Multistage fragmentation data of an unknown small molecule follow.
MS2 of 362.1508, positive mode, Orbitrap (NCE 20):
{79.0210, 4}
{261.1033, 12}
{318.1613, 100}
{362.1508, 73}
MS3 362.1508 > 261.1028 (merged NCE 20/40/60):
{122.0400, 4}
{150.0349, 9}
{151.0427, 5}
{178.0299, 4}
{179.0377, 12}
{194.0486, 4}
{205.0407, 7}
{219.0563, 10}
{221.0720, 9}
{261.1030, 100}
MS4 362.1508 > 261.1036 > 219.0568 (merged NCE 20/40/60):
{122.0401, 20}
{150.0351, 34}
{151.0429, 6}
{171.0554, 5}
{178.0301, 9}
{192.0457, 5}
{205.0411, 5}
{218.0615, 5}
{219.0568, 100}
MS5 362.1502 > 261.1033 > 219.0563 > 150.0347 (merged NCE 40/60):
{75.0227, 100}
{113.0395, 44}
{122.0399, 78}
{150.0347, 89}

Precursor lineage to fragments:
C18H21FN3O4+ -(C4H7NO2)-> C14H14FN2O2+ -(C3H6)-> C11H8FN2O2+
What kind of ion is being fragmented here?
[M+H]+
Suggest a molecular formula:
C18H20FN3O4
What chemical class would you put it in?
Quinoline carboxylic acids
Best-matching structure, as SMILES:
c1(=O)c(C(=O)O)cn2c3c(c(N4CCN(C)CC4)c(F)cc13)OCC2C
Name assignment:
Levofloxacin
